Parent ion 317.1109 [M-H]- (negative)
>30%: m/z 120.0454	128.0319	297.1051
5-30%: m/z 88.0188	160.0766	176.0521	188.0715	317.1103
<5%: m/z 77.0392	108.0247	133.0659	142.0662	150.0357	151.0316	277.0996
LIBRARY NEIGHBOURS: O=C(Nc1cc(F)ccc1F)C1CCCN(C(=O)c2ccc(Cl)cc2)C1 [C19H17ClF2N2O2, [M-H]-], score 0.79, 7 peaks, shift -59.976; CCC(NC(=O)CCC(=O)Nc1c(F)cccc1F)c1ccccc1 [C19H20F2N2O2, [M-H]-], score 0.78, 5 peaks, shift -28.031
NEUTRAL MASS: 318.1180
FORMULA: C17H16F2N2O2
FRAGMENTS: 297.1051 C17H14FN2O2-; 188.0715 C11H10NO2-; 176.0521 C10H7FNO-; 160.0766 C10H10NO-; 150.0357 C8H5FNO-; 128.0319 C6H4F2N-; 120.0454 C7H6NO-; 88.0188 C6H2N-
NEUTRAL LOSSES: FH (hydrogen fluoride) to 297.1051
SMILES: O=C(CCCNC(=O)c1ccccc1)Nc1c(F)cccc1F
NAME: N-(2,6-difluorophenyl)-4-(phenylformamido)butanamide
INSTRUMENT: Bruker timsTOF Pro 2
COLLISION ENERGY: stepped 20/40/60 eV
CCS: 195.6
